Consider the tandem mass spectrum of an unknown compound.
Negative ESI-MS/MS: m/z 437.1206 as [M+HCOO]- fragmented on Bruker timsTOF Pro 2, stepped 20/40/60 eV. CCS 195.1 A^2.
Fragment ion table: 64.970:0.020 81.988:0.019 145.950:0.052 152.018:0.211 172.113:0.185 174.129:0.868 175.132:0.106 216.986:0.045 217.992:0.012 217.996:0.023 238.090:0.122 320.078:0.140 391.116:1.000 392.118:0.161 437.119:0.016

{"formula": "C19H24N2O3S2", "smiles": "C1CN(S(=O)(=O)c2ccc(CNC(C)=O)s2)c2ccc(C(C)(C)C)cc21"}
